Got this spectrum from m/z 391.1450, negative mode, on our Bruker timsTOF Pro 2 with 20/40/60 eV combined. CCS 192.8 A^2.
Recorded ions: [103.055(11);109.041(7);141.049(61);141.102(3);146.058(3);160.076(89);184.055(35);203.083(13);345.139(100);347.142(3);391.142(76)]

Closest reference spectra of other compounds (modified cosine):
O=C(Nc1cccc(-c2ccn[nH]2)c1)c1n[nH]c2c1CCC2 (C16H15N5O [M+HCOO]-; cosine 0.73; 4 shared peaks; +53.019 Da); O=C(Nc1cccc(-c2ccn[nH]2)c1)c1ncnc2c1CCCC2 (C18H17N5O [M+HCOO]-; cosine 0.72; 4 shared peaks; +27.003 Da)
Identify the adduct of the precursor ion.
[M+HCOO]-
Predicted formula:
C17H22N4O2S
Losses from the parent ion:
CH2O2 (formic acid from the adduct) to 345.139
Notes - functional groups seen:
amide, urea, benzene ring, thiazole
Output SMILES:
c1(C(C)NC(=O)NCCc2cccc(C(=O)NC)c2)csc(C)n1
